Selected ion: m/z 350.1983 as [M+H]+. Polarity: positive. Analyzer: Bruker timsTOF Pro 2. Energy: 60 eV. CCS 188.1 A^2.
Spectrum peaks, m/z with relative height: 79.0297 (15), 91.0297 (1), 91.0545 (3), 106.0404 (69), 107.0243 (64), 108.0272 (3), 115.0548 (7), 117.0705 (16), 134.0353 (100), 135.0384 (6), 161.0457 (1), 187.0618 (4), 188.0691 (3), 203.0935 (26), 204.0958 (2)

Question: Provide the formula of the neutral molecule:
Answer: C20H23N5O
Question: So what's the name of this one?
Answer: 1-(2,3-dihydro-1H-inden-1-yl)-1-methyl-3-[3-(propan-2-yl)-[1,2,4]triazolo[4,3-a]pyridin-6-yl]urea
Question: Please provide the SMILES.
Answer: n1nc2ccc(NC(=O)N(C)C3CCc4ccccc43)cn2c1C(C)C
